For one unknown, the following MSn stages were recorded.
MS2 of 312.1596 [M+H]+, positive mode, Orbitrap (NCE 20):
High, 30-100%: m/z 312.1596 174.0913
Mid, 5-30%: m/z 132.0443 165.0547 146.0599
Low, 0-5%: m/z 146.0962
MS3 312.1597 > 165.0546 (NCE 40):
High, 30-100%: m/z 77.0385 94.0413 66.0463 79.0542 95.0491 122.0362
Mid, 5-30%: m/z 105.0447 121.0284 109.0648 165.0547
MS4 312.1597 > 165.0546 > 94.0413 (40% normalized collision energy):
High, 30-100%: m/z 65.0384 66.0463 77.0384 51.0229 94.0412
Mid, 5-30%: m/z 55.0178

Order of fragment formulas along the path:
C19H22NO3+ -(C10H13N)-> C9H9O3+ -(C3H3O2)-> C6H6O+
formula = C19H21NO3
name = 1-(3,4-dimethoxybenzoyl)-2,3,4,5-tetrahydro-1H-1-benzazepine
smiles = COc1ccc(C(=O)N2CCCCc3ccccc32)cc1OC
